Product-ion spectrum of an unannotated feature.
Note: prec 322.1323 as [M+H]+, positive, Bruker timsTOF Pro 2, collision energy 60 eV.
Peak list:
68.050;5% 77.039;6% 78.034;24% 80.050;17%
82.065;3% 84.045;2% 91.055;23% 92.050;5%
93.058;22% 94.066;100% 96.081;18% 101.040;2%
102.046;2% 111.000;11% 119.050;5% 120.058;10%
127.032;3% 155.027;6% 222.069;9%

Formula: C16H20ClN3O2
Groups: methoxy; tertiary amine; benzene ring; pyrrolidine; imidazole; aryl chloride
Smiles: COC1CC(c2ncc[nH]2)N(CCOc2cccc(Cl)c2)C1
Name: 2-[(4R)-1-[2-(3-chlorophenoxy)ethyl]-4-methoxypyrrolidin-2-yl]-1H-imidazole
